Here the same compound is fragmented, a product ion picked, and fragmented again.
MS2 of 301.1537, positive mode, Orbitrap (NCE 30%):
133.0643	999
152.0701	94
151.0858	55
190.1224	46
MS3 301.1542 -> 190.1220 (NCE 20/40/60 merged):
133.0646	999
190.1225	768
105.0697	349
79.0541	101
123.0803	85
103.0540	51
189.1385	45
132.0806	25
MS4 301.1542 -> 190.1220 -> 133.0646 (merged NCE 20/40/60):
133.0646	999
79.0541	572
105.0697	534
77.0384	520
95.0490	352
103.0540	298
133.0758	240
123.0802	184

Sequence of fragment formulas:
C17H21N2O3+ -(C5H5NO2)-> C12H16NO+ -(C3H7N)-> C9H9O+
adduct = [M+H]+
formula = C17H20N2O3
smiles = Cc1ccc(C(=O)NCCCNC(=O)c2ccco2)cc1C
name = N-{3-[(3,4-dimethylbenzoyl)amino]propyl}-2-furamide
